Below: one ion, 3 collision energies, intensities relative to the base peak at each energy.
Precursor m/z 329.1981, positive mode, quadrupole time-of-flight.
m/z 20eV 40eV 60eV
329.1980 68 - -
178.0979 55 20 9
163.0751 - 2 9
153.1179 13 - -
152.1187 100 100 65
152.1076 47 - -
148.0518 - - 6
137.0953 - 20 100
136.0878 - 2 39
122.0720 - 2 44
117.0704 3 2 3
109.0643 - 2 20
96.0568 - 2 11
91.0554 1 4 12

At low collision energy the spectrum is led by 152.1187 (C8H14N3+); at high energy, 137.0953 (C9H13O+) takes over.
adduct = [M+H]+
formula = C18H24N4O2
smiles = CC(C)(C)c1ccc(NC(=O)NC(CO)Cc2ccccc2)nn1
